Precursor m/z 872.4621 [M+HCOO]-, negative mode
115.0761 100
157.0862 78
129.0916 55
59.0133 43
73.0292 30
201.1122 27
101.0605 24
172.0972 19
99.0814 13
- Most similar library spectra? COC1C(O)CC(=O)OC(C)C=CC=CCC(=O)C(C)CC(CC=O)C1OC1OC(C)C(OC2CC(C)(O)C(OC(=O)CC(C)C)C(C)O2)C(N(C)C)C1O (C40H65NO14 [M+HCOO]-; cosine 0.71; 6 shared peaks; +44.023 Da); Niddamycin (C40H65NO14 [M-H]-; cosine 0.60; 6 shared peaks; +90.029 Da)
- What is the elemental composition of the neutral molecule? C42H69NO15
- Which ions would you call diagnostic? 59.0133 = acetate or sugar cross-ring ion
- Name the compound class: Organooxygen compounds / Carbohydrates and carbohydrate conjugates
- Molecule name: josamycin
- Structure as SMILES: O(C(=O)CC(C)C)C1C(C)OC(OC2C(C)OC(OC3C(CC=O)CC(C)C(O)C=CC=CCC(C)OC(=O)CC(OC(C)=O)C3OC)C(O)C2N(C)C)CC1(C)O
- Which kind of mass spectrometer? Orbitrap ID-X, MSn scans merged into one pseudo-MS2
- Which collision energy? merged NCE 15/20/40/60
